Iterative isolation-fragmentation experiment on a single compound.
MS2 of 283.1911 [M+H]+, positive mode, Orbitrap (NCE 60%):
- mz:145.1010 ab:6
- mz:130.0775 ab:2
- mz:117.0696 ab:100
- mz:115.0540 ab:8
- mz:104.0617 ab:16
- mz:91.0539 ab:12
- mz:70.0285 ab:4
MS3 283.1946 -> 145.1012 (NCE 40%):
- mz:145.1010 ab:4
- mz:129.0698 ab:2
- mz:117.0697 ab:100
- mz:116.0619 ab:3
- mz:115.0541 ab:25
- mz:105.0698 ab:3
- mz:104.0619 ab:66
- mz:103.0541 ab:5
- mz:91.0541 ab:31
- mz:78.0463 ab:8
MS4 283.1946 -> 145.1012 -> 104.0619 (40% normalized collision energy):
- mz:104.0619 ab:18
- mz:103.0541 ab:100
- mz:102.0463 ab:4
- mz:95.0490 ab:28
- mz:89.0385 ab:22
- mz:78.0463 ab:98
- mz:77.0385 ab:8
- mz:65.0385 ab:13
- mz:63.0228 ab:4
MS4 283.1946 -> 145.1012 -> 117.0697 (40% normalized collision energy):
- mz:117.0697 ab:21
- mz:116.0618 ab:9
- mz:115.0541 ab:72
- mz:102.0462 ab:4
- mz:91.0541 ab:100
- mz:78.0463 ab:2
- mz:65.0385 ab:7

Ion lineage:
C17H23N4+ -(C6H10N4)-> C11H13+ -(C3H5)-> C8H8+
C17H23N4+ -(C6H10N4)-> C11H13+ -(C2H4)-> C9H9+
Formula: C17H22N4. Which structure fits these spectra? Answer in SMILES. C1C(NCc2ccc(C3CCC3)cc2)CCc2ncnn21.
